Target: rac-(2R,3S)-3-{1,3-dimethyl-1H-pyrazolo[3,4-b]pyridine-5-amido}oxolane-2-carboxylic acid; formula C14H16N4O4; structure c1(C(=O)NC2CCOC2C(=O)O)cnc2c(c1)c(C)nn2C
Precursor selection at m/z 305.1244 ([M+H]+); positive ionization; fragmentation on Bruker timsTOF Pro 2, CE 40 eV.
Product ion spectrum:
[
146.072|0.20
147.079|0.16
148.086|0.09
164.083|0.05
174.067|1.00
176.082|0.15
191.093|0.05
202.085|0.06
203.093|0.24
231.087|0.05
231.124|0.10
241.109|0.04
247.120|0.10
259.119|0.18
277.130|0.11
305.126|0.06
]
Collision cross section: 172.4
